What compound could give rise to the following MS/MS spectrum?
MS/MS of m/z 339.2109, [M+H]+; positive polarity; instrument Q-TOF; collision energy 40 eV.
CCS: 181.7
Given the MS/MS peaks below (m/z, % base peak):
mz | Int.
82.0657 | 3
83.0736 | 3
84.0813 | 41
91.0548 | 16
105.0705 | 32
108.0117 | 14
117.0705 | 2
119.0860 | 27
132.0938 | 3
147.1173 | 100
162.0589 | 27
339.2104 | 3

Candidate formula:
C18H30N2O2S
Suggested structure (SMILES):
CC(C)c1ccc(CCN(C)C2CCN(S(C)(=O)=O)CC2)cc1
Compound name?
1-methanesulfonyl-N-methyl-N-{2-[4-(propan-2-yl)phenyl]ethyl}piperidin-4-amine
